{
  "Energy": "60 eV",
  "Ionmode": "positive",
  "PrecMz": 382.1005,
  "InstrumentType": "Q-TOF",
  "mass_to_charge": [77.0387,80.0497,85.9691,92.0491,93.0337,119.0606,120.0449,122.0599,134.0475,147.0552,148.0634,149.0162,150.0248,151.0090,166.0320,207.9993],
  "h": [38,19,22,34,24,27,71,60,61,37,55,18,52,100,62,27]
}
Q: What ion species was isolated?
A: [M+H]+
Q: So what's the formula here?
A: C15H19N5O3S2
Q: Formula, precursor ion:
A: C15H20N5O3S2+
Q: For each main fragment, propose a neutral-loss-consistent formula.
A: 122.0599 C7H8NO+, 120.0449 C7H6NO+, 77.0387 C6H5+
Q: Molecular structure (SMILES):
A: CCNC(=O)NC(=O)C(C)Sc1nnc(Nc2ccccc2OC)s1
